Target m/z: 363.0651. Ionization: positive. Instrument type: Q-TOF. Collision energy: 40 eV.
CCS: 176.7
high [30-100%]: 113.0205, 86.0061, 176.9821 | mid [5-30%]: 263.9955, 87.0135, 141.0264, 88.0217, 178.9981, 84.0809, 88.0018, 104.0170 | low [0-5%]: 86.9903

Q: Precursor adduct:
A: [M+H]+
Q: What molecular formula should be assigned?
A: C14H16F2N2O3S2
Q: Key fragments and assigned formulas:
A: 263.9955 C9H8F2NO2S2+; 176.9821 C6H3F2O2S+; 86.0061 C3H4NS+
Q: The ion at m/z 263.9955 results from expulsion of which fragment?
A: C5H9NO
Q: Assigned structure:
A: O=C(NCC1CC1)C1CSCN1S(=O)(=O)c1cc(F)cc(F)c1
Q: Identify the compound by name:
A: N-(cyclopropylmethyl)-3-(3,5-difluorobenzenesulfonyl)-1,3-thiazolidine-4-carboxamide
